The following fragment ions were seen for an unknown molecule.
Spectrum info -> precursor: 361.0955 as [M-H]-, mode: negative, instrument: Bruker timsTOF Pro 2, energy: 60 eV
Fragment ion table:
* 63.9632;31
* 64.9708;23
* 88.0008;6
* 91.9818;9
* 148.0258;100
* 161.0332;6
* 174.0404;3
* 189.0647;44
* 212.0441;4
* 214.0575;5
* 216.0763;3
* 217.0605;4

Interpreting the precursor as [M-H]- gives M = 361.0955 + 1.0073, i.e. 362.1028 Da.
Neutral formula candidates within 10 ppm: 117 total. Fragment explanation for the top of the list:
C10H23ClN4O6S +0.3 ppm, 100%
C14H17F3N4O2S +1.0 ppm, 100%
C12H14N10O2S +1.6 ppm, 100%
C10H19N8O3PS -2.9 ppm, 100%
C11H19ClN8O2S -3.4 ppm, 100%
No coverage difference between C14H17F3N4O2S and C12H14N10O2S was observed; formula = C14H17F3N4O2S (+1.0 ppm, RDBE 7).
The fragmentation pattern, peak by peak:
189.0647 C8H8F3N2-, loss of C6H8N2O2S
161.0332 C6H4F3N2-, loss of C8H12N2O2S
91.9818 CH2NO2S-, loss of C13H14F3N3
64.9708 HO2S-, loss of C14H15F3N4
63.9632 O2S-, loss of C14H16F3N4
Substructure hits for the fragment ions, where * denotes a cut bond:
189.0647 *C1CCc2nc(C(F)(F)F)cn2C1
It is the C14H17F3N4O2S compound drawn as N#CC1(CS(=O)(=O)NCC2CCc3nc(C(F)(F)F)cn3C2)CC1.
